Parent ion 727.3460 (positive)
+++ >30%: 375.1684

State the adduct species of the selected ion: [2M+Na]+. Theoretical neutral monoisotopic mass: 352.1787. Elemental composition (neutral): C21H24N2O3. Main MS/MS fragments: 375.1684 C21H24N2NaO3+. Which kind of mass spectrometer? Bruker timsTOF Pro 2. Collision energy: 20/40/60 eV combined. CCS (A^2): 260.7.
